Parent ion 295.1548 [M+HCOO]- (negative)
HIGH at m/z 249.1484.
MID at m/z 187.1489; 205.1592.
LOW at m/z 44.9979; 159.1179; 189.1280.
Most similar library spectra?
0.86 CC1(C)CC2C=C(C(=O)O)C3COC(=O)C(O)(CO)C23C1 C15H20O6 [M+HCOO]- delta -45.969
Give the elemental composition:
C15H22O3
Assign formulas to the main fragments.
249.1484 C15H21O3-, 205.1592 C14H21O-, 187.1489 C14H19-
Compute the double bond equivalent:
5
Molecule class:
Lipids and lipid-like molecules > Prenol lipids > Sesquiterpenoids
Translate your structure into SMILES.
C1(C(=O)O)=CC2(O)CC(C)(C)CC23C(C)CCC13
Instrument:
Orbitrap ID-X
Which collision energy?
stepped or merged NCE 15/20/60
